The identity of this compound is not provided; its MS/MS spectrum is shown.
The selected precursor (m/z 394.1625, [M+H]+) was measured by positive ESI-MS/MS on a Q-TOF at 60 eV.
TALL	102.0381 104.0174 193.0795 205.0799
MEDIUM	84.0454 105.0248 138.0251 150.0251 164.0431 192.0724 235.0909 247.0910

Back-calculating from [M+H]+, 394.1625 - 1.0073 yields a neutral mass of 393.1552 Da.
Only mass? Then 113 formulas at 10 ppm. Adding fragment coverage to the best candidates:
C14H30F2NO5PS +0.5 ppm, 100%
C14H22F3N7OS -1.6 ppm, 100%
C10H29FN7O2PS2 +1.6 ppm, 100%
C19H27N3O2S2 +1.9 ppm, 100%
C18H29ClFNO3S +2.9 ppm, 100%
Rather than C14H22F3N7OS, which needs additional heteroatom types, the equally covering C19H27N3O2S2 is selected (+1.9 ppm, RDBE 8).
Annotated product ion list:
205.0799 C11H13N2S+, loss of C8H15NO2S
193.0795 C10H13N2S+, loss of C9H15NO2S
192.0724 C10H12N2S+, loss of C9H16NO2S
104.0174 C3H6NOS+, loss of C16H22N2OS
102.0381 C4H8NS+, loss of C15H20N2O2S
Bond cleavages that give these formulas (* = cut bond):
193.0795 *Nc1sc2c(c1C#N)CCCCC2
192.0724 *Nc1sc2c(c1C#N)CCCCC2
Output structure CC1(C)CS(=O)CCN1CCC(=O)Nc1sc2c(c1C#N)CCCCC2, formula C19H27N3O2S2.
